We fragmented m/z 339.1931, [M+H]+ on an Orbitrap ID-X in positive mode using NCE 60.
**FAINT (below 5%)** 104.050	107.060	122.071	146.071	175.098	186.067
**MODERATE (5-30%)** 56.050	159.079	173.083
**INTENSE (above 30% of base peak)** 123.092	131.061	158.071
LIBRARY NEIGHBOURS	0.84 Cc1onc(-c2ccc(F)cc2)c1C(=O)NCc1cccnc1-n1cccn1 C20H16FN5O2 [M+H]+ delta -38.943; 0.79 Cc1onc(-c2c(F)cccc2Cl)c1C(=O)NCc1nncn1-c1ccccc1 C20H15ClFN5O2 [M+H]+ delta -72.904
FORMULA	C18H22N6O
GROUPS	amide, pyridine, imidazole, pyrazole
SMILES	Cc1nn(C)c(C)c1CCC(=O)NCc1ccc(-n2ccnc2)nc1
